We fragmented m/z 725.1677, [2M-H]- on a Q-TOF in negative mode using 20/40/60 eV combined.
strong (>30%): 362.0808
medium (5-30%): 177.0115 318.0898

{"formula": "C18H18ClNO5", "precursor_ion": "C36H35Cl2N2O10-", "smiles": "O=C(O)CN(C(=O)c1ccc(-c2ccccc2Cl)o1)C1CCOCC1", "name": "2-{1-[5-(2-chlorophenyl)furan-2-yl]-N-(oxan-4-yl)formamido}acetic acid"}
